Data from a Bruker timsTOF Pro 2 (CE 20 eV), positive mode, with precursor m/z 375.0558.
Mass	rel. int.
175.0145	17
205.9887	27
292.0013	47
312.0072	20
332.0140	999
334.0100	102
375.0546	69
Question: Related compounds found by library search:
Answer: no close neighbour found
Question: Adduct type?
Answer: [M+H]+
Question: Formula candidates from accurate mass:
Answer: C14H13F3N4OS2 (+0.6 ppm), C14H8F2N8OS (-6.6 ppm), C12H15N4O6PS (+9.4 ppm); 185 CHNOPSFCl formulas within 10 ppm
Question: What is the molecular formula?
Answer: C14H13F3N4OS2
Question: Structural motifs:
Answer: amide, tertiary amine, thioether, pyridine, thiazole, trifluoromethyl
Question: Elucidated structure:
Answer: CN1CCc2nc(NC(=O)c3cccnc3SC(F)(F)F)sc2C1
